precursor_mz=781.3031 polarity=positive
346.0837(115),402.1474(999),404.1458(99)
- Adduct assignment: [2M+Na]+
- Theoretical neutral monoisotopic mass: 379.1566
- Which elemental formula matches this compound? C18H25N3O4S
- Instrument: Bruker timsTOF Pro 2
- Which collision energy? 40 eV
- CCS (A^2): 276.7
